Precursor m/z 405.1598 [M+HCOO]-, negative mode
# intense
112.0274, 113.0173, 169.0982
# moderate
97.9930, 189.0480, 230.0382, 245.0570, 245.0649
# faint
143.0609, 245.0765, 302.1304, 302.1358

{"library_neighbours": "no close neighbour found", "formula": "C18H24N4O2S", "groups": "amide; thioether; benzene ring; imidazole", "smiles": "CNC(=O)CN(CC(C)C)C(=O)c1cccc(-n2ccnc2SC)c1", "instrument": "Bruker timsTOF Pro 2", "collision_energy": "40 eV", "ccs": "200.0"}
